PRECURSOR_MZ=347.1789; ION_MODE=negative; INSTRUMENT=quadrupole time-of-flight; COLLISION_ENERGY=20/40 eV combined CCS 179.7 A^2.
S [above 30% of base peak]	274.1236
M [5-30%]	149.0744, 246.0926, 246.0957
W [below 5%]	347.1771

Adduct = [M-H]-
Neutral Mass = 348.1849
Precursor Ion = C19H24FN2O3-
Fragments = 246.0957 C14H13FNO2-
Formula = C19H25FN2O3
Rdbe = 8
Groups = amide, alcohol, benzene ring, piperidine, aryl fluoride
Smiles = CNC(=O)CC1(O)CCCN(C(=O)C2(c3cccc(F)c3)CCC2)C1
Name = 2-{1-[1-(3-fluorophenyl)cyclobutanecarbonyl]-3-hydroxypiperidin-3-yl}-N-methylacetamide
